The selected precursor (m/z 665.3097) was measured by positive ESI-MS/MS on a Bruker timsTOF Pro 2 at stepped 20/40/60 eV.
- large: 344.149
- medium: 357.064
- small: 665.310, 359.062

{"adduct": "[2M+Na]+", "neutral_mass": "321.1590", "formula": "C18H19N5O"}
